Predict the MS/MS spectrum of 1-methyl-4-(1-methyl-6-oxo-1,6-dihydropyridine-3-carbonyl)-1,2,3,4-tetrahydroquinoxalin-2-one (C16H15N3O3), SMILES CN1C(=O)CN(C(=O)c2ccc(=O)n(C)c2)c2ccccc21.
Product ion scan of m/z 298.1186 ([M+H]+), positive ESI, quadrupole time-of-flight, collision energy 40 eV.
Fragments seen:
80.050: 3 = C5H6N+ / 95.014: 8 / 108.045: 9 = C6H6NO+ / 109.053: 11 = C6H7NO+ / 133.078: 2 = C8H9N2+ / 136.040: 100 = C7H6NO2+ / 138.055: 6 = C7H8NO2+ / 161.071: 5 = C9H9N2O+
